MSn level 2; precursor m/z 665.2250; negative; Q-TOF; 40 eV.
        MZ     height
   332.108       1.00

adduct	[2M-H]-
neutral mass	333.1147
formula	C16H19N3O3S
